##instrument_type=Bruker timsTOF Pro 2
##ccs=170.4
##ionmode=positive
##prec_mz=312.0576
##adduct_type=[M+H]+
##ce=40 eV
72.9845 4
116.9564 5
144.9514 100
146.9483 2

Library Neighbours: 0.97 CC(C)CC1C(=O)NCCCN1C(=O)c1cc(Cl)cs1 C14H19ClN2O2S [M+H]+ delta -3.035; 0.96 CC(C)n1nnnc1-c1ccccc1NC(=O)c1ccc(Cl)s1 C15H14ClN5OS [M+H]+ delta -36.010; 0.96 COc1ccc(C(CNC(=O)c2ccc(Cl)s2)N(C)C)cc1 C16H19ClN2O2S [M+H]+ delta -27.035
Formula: C13H14ClN3O2S
Precursor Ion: C13H15ClN3O2S+
Rdbe: 8
Name: 1-(5-chlorothiophene-2-carbonyl)-4-(3-methyl-1,2,4-oxadiazol-5-yl)piperidine
Smiles: Cc1noc(C2CCN(C(=O)c3ccc(Cl)s3)CC2)n1
